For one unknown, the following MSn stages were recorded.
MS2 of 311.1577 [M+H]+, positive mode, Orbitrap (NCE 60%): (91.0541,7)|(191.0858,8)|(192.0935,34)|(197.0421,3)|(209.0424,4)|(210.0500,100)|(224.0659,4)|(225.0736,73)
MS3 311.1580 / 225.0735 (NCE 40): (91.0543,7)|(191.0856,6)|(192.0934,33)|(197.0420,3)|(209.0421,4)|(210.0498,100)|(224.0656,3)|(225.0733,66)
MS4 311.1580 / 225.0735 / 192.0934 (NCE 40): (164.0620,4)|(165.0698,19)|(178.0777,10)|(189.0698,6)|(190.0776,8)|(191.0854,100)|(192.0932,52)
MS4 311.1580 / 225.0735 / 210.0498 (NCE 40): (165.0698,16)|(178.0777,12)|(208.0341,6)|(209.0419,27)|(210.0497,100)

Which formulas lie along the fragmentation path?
C19H23N2S+, minus C4H10N2 gives C15H13S+, minus HS gives C15H12+
C19H23N2S+, minus C4H10N2 gives C15H13S+, minus CH3 gives C14H10S+
Formula: C19H22N2S
Smiles: Cc1cccc2c1Sc1ccccc1CC2N1CCNCC1
